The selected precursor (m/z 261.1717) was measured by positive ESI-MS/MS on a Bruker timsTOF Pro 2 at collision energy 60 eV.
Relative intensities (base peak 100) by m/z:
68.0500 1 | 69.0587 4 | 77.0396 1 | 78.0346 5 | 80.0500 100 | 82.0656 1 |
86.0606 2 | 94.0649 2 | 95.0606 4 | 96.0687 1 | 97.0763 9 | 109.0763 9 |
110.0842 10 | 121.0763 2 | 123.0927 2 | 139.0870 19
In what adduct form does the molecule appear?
[M+H]+
What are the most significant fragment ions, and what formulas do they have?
139.0870 C7H11N2O+, 110.0842 C6H10N2+, 109.0763 C6H9N2+, 97.0763 C5H9N2+, 95.0606 C5H7N2+, 80.0500 C5H6N+, 78.0346 C5H4N+, 69.0587 C4H7N+
Neutral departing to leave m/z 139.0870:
C7H10N2
Molecular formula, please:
C14H20N4O
Double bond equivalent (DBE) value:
7
Translate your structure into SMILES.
Cc1n[nH]c(C)c1C1COCCN1Cc1cc[nH]c1
